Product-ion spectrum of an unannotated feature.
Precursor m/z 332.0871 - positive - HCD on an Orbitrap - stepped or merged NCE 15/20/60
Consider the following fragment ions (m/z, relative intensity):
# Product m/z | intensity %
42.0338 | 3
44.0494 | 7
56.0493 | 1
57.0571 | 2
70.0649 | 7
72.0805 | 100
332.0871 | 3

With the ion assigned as [M+H]+, the free molecule has mass 332.0871 - 1.0073 = 331.0798.
34 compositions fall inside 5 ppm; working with C18H18ClNOS (+0.2 ppm; RDBE 10).
My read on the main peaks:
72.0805 C4H10N+, loss of C14H9ClOS
70.0649 C4H8N+, loss of C14H11ClOS
44.0494 C2H6N+, loss of C16H13ClOS
42.0338 C2H4N+, loss of C16H15ClOS
Output: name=zotepine; formula=C18H18ClNOS; smiles=CN(C)CCOC1=Cc2ccccc2Sc2ccc(Cl)cc21
What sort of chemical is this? Organoheterocyclic compounds > Benzothiepins > Dibenzothiepins
